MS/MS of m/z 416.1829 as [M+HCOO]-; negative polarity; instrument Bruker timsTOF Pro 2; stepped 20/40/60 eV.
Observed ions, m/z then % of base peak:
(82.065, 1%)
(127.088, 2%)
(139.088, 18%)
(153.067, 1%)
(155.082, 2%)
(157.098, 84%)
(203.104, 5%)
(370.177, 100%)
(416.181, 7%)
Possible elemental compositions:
C20H25N3O4 (+0.5 ppm), C15H25F4N3O3 (+4.0 ppm), C20H25F4NO (-6.8 ppm), C12H26FN5O7 (+8.3 ppm); 59 CHNOPSFCl formulas within 10 ppm
Which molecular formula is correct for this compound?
C20H25N3O4
Key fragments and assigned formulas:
370.177 C20H24N3O4-, 157.098 C7H13N2O2-, 139.088 C7H11N2O-
Number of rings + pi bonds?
10
Tentative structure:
CNC(=O)CC1CN(C(=O)NCc2cc(OC)c3ccccc3c2)CC1O
